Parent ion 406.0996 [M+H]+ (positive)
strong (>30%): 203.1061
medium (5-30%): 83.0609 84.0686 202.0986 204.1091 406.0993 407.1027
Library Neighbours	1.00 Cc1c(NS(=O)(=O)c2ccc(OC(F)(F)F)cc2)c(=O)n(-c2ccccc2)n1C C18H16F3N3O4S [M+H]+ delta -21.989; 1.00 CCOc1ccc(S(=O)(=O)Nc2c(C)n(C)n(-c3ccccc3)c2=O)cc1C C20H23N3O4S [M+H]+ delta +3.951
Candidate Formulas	C19H20ClN3O3S (+2.3 ppm), C16H19Cl2F2N5O (-2.8 ppm), C14H17F6N3O2S (-5.5 ppm), C11H21F2N5O5S2 (-7.1 ppm); 190 CHNOPSFCl formulas within 10 ppm
Formula	C19H20ClN3O3S
Fragments	84.0686 C4H8N2+, 83.0609 C4H7N2+
Smiles	Cc1cc(S(=O)(=O)Nc2c(C)n(C)n(-c3ccccc3)c2=O)c(C)cc1Cl
Instrument	Bruker timsTOF Pro 2
Collision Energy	stepped 20/40/60 eV
Ccs	191.3
